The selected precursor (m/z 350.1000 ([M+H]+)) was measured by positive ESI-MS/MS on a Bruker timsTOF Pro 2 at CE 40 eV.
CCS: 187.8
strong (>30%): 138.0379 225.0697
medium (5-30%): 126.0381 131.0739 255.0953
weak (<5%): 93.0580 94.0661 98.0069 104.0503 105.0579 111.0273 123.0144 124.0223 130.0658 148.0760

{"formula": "C16H19N3O2S2", "smiles": "CNS(=O)(=O)c1ccc2c(c1)CCN2Cc1cnc(C2CC2)s1"}
